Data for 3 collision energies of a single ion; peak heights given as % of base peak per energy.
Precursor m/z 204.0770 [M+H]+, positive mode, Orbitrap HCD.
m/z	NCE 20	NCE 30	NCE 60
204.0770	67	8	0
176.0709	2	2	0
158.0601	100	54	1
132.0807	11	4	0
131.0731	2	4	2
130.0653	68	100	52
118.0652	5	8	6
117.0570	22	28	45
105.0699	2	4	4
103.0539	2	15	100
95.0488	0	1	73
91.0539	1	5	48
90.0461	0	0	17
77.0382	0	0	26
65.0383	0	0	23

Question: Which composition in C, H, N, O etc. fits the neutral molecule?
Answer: C10H9N3O2
Question: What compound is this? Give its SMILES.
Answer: Cc1ccc(-n2cc(C(=O)O)nn2)cc1
